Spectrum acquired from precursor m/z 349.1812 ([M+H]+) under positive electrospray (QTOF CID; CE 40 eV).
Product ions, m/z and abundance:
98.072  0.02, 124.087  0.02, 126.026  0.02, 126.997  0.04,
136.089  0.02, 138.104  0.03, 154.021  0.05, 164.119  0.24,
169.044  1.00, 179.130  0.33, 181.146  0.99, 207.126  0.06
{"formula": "C16H24N6OS", "smiles": "CCc1nc(C2CCN(C(=O)Nc3ncc(C(C)C)s3)CC2)n[nH]1", "name": "4-(5-ethyl-1H-1,2,4-triazol-3-yl)-N-[5-(propan-2-yl)-1,3-thiazol-2-yl]piperidine-1-carboxamide"}
